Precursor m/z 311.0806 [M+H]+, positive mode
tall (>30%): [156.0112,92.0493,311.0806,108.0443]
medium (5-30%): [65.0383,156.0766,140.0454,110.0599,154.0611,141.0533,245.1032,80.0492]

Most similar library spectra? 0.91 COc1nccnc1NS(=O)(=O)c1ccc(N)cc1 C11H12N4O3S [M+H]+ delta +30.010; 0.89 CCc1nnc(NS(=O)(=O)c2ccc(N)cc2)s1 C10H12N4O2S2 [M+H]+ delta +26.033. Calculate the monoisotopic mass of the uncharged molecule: 310.0736. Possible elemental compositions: C10H16F2N4OS2 (-0.1 ppm), C12H14N4O4S (-0.8 ppm), C13H7FN8O (+2.1 ppm), C13H15F4O2P (-4.0 ppm), C9H15FN4O5S (-4.5 ppm); 34 CHNOPSFCl formulas within 5 ppm. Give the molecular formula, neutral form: C12H14N4O4S. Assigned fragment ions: 156.0766 C6H10N3O2+; 156.0112 C6H6NO2S+; 92.0493 C6H6N+. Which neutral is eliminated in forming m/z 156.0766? C6H5NO2S. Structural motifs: methoxy, aniline nitrogen, sulfonamide, benzene ring, pyrimidine. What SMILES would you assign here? COc1ncnc(NS(=O)(=O)c2ccc(N)cc2)c1OC. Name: Sulfadoxine. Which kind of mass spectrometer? Orbitrap ID-X. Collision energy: stepped or merged NCE 20/30/60.
